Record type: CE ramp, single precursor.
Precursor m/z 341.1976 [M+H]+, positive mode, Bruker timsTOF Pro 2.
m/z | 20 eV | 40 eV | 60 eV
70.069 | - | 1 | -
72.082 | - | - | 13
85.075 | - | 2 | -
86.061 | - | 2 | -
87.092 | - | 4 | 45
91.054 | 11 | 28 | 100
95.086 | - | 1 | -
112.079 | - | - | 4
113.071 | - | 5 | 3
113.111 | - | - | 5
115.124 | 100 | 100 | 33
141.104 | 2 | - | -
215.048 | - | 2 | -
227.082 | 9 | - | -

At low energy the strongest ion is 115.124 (C6H15N2+), but at high energy 91.054 (C7H7+) outgrows it.
FORMULA	C19H24N4O2
SMILES	CN1CCCN(C(=O)Nc2ccnc(OCc3ccccc3)c2)CC1
NAME	N-[2-(benzyloxy)pyridin-4-yl]-4-methyl-1,4-diazepane-1-carboxamide
